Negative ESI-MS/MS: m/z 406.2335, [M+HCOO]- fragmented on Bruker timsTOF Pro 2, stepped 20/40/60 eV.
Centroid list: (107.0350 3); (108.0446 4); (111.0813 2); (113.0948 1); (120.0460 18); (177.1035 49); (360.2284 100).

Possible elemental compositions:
C20H31N3O3 (-3.4 ppm), C21H29F2N3 (+6.5 ppm), C18H36ClN3S (+9.6 ppm); 19 CHNOPSFCl formulas within 10 ppm
So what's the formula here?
C20H31N3O3
Which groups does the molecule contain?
phenol; aniline nitrogen; urea; benzene ring; piperazine
Any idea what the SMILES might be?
CC1CCCCC1OCCNC(=O)N1CCN(c2cccc(O)c2)CC1
